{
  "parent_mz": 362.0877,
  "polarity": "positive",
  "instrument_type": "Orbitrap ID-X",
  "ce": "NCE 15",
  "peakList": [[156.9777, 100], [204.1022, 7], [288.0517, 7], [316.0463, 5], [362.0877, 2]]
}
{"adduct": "[M+H]+", "formula": "C18H19NO3S2", "smiles": "C1c2ccccc2CN(C(=O)c2ccc(SC)s2)C1C(=O)OCC"}
